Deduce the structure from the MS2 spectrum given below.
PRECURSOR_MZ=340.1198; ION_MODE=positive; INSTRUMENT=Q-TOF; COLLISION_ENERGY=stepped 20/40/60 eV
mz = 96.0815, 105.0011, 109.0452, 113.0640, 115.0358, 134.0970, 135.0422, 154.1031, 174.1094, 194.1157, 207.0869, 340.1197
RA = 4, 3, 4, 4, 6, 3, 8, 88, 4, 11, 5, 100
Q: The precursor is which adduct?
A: [M+H]+
Q: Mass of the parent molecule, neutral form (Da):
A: 339.1116
Q: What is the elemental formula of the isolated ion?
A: C14H21F3NO3S+
Q: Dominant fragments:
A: 194.1157 C9H15F3N+; 174.1094 C9H14F2N+; 154.1031 C9H13FN+; 135.0422 C6H6F3+; 115.0358 C6H5F2+; 109.0452 C7H6F+; 105.0011 C3H5O2S+; 96.0815 C6H10N+
Q: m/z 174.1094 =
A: C9H14F2N+
Q: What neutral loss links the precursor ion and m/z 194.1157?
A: C5H6O3S
Q: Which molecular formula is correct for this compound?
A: C14H20F3NO3S
Q: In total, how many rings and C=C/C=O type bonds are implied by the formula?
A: 4
Q: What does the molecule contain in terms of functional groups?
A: amide; piperidine; trifluoromethyl
Q: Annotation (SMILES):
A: C1(C(F)(F)F)CCN(C(=O)CS(=O)(=O)C2CC2)CC12CCC2
